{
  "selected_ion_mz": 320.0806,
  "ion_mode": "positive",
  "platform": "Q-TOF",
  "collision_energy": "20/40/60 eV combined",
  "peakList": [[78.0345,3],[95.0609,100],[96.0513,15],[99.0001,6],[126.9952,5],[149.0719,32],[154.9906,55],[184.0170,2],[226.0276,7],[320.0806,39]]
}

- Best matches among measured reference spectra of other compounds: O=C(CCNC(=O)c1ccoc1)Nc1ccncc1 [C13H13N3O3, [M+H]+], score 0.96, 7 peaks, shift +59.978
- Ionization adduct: [M+H]+
- Candidate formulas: C15H14ClN3O3 (+3.0 ppm), C13H10FN5O4 (+5.1 ppm), C10H11F6N3O2 (-7.0 ppm), C10H12ClF2N7O (-8.4 ppm), C19H14NO2P (-9.1 ppm); 68 CHNOPSFCl formulas within 10 ppm
- Deduce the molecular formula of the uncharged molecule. C15H14ClN3O3
- Output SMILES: C(=O)(NCCC(=O)Nc1ccncc1)c1ccc(O)c(Cl)c1
